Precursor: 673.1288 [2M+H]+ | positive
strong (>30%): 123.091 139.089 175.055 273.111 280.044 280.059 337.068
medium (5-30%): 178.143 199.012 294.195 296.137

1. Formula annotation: C15H16N2O3S2
2. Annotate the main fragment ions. 123.091 C7H11N2+
3. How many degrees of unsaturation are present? 9
4. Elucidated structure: O=C1NCCC12CCCN2S(=O)(=O)c1csc2ccccc12
5. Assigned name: 1-(1-benzothiophene-3-sulfonyl)-1,7-diazaspiro[4.4]nonan-6-one
6. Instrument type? Bruker timsTOF Pro 2
7. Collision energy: 40 eV
8. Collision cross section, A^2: 247.9
